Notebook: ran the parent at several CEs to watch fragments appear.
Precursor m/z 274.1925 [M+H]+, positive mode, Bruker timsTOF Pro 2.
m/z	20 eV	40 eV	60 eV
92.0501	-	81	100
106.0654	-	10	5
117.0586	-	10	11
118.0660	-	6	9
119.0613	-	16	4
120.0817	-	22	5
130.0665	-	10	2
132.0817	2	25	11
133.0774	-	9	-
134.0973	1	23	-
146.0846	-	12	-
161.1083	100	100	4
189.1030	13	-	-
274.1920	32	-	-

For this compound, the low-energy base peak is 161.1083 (C10H13N2+) and the high-energy base peak is 92.0501 (C6H6N+).
Which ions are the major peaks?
189.1030 C11H13N2O+; 161.1083 C10H13N2+; 146.0846 C9H10N2+; 132.0817 C9H10N+; 119.0613 C7H7N2+; 117.0586 C8H7N+; 92.0501 C6H6N+
MolecularFormula:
C16H23N3O
Structure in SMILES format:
O=C(CN(Cc1ccccn1)C1CC1)N1CCCCC1
